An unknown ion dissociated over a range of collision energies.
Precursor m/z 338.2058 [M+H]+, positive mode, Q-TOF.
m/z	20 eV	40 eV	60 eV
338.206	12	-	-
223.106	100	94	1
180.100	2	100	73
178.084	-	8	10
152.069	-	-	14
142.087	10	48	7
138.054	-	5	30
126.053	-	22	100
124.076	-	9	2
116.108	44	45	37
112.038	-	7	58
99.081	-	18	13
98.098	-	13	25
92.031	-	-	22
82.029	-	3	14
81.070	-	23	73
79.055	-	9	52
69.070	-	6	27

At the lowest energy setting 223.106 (C9H14F3N2O+) is the base peak; at the highest, 126.053 (C4H7F3N+) is.
Fragments: 223.106 C9H14F3N2O+; 180.100 C8H13F3N+; 152.069 C6H9F3N+; 142.087 C7H12NO2+; 138.054 C7H8NO2+; 126.053 C4H7F3N+; 116.108 C6H14NO+; 112.038 C3H5F3N+
Formula: C15H26F3N3O2
Smiles: O=C(NCC1CCN(CC(F)(F)F)CC1)N1CCC(CO)CC1
